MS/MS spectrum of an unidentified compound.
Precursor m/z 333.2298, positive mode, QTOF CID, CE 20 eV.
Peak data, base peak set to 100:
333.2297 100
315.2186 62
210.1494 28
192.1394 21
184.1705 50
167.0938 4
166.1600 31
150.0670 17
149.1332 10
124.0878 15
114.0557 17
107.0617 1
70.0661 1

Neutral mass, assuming [M+H]+: 333.2298 - 1.0073 = 332.2225 Da.
Candidates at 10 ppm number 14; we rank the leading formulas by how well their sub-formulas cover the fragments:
C18H28N4O2 +3.9 ppm, 100%
C11H25FN10O +8.5 ppm, 87%
C15H29FN4O3 +0.5 ppm, 60%
C15H32N4O2S -6.2 ppm, 59%
C16H33N2O3P -1.1 ppm, 53%
Of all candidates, C18H28N4O2 explains the product ions best (+3.9 ppm, RDBE 7).
So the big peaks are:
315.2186 C18H27N4O+, loss of water (H2O)
210.1494 C12H20NO2+, loss of C6H9N3
192.1394 C12H18NO+, loss of C6H11N3O
184.1705 C11H22NO+, loss of C7H7N3O
167.0938 C7H11N4O+, loss of C11H18O
166.1600 C11H20N+, loss of C7H9N3O2
150.0670 C7H8N3O+, loss of C11H21NO
149.1332 C11H17+, loss of C7H12N4O2
124.0878 C6H10N3+, loss of C12H19NO2
Structural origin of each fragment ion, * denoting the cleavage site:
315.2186 *C1CCC(C)CC1C1CCCN1C(=O)NCCc1cnccn1
210.1494 *C(=O)N1CCCC1C1CC(C)CCC1O
192.1394 *C(=O)N1CCCC1C1CC(C)CCC1*
184.1705 *N1CCCC1C1CC(C)CCC1O
So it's CC1CCC(O)C(C2CCCN2C(=O)NCCc2cnccn2)C1, which fits C18H28N4O2.
